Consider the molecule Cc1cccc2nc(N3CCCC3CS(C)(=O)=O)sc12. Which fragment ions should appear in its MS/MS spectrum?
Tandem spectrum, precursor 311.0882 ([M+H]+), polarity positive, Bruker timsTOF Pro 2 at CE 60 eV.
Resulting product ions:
148.022 20
149.030 25
150.038 100
163.045 34
164.043 20
165.047 12
176.052 13
177.048 48
189.048 31
202.058 13
203.064 14
217.080 39
CCS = 164.9
